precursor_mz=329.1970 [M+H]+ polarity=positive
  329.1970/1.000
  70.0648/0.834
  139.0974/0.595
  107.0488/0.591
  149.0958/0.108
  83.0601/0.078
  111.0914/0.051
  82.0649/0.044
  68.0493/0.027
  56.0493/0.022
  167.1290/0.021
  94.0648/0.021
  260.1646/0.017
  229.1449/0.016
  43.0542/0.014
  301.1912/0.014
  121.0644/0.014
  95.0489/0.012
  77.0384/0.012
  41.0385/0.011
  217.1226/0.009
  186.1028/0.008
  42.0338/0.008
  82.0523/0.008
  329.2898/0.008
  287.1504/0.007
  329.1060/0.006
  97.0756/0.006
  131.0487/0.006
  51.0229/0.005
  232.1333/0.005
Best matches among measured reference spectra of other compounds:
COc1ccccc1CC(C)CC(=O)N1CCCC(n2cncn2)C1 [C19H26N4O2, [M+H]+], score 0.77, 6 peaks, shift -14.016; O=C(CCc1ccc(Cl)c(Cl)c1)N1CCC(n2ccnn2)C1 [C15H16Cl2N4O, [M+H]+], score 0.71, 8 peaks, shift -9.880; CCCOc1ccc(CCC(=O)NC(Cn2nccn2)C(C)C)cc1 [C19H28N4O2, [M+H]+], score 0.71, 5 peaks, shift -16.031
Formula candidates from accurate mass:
C18H24N4O2 (-0.6 ppm), C9H26FN8O2P (-1.0 ppm), C11H24N10S (-2.7 ppm), C13H24F4N4O (+3.3 ppm), C15H25FN4O3 (-4.1 ppm); 16 CHNOPSFCl formulas within 5 ppm
Molecular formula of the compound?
C18H24N4O2
Q: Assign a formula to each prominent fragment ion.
149.0958 C10H13O+; 139.0974 C6H11N4+; 107.0488 C7H7O+; 82.0649 C5H8N+; 70.0648 C4H8N+
If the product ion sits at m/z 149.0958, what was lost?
C8H12N4O
Diagnostic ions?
107.0488 = hydroxybenzyl, 70.0648 = pyrrolinium (proline/pyrrolidine immonium)
Annotation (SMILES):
CCCOc1ccc(CCC(=O)N2CCC(n3ccnn3)C2)cc1
MS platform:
Orbitrap ID-X, MSn scans merged into one pseudo-MS2
CE:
NCE 15/20/30/40/60 merged
